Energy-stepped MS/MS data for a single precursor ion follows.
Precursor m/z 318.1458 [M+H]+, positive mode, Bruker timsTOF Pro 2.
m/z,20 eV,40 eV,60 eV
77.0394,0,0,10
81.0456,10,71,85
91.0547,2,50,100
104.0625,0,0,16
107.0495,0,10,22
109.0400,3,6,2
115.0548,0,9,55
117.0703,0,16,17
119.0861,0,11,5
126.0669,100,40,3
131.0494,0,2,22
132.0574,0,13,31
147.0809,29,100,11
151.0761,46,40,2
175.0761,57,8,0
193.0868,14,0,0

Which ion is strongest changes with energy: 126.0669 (C5H8N3O+) at the low end, 91.0547 (C7H7+) at the high end.
fragments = 193.0868 C11H13O3+, 175.0761 C11H11O2+, 151.0761 C9H11O2+, 147.0809 C10H11O+, 132.0574 C7H6N3+, 131.0494 C9H7O+, 126.0669 C5H8N3O+, 119.0861 C9H11+
formula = C16H19N3O4
smiles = COc1cccc(C(C)(CC(=O)O)NC(=O)Cn2cccn2)c1
